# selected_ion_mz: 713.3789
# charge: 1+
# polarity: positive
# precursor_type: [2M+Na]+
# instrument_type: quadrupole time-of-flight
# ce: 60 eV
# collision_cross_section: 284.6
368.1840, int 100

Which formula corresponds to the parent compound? C20H27NO4.
